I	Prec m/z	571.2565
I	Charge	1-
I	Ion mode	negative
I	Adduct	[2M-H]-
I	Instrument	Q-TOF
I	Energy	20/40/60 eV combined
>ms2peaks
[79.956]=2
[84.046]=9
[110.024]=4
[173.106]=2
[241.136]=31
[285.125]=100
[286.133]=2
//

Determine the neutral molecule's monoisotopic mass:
286.1317
Write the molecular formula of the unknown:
C16H18N2O3
Which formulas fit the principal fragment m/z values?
285.125 C16H17N2O3-; 241.136 C15H17N2O-; 110.024 C5H4NO2-; 84.046 C4H6NO-
Compound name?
2-{[2-(4-methyl-1H-indol-3-yl)ethyl]carbamoyl}cyclopropane-1-carboxylic acid
Identify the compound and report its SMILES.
Cc1cccc2[nH]cc(CCNC(=O)C3CC3C(=O)O)c12
